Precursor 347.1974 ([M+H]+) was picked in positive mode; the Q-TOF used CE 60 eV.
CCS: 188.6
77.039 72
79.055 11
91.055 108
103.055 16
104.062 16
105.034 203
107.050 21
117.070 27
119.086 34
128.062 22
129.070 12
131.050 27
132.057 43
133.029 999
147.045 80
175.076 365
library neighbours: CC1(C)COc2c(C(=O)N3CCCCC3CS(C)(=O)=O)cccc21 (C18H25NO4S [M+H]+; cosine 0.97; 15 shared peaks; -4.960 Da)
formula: C19H26N2O4
smiles: C1CN(C(=O)c2cccc3c2OCC3(C)C)CCN1C(C)CC(=O)O
